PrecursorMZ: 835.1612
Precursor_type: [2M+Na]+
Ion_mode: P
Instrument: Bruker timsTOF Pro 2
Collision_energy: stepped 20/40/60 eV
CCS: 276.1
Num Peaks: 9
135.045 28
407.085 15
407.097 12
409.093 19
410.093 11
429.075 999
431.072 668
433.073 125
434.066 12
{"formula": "C20H20Cl2N2O3", "smiles": "COc1ccccc1C(=O)N1CCCN(C(=O)c2cc(Cl)cc(Cl)c2)CC1"}
